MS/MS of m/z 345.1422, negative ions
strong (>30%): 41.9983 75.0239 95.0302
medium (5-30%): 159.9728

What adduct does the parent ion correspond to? [M-H]-. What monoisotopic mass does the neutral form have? 346.1493. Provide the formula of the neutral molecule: C19H20F2N2O2. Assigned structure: CC(C)(CNC(=O)c1ccccc1F)CNC(=O)c1ccccc1F. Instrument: Orbitrap ID-X. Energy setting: NCE 60.
